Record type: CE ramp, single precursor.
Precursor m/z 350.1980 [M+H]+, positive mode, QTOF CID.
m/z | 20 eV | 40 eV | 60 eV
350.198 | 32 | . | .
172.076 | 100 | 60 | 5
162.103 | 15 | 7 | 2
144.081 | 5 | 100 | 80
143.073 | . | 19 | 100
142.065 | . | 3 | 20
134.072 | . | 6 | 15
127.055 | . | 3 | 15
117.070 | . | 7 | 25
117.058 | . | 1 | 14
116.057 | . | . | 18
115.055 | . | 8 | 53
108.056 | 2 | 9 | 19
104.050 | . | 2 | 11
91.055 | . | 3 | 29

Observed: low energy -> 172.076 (C11H10NO+) base peak; high energy -> 143.073 (C10H9N+) base peak.
1. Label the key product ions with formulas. 172.076 C11H10NO+; 162.103 C9H12N3+; 144.081 C10H10N+; 143.073 C10H9N+; 142.065 C10H8N+; 134.072 C7H8N3+; 127.055 C10H7+; 117.058 C8H7N+
2. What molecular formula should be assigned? C20H23N5O
3. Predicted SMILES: c1cnc(N2CCC(NC(=O)c3cccc(N4CC=CC4)c3)CC2)nc1
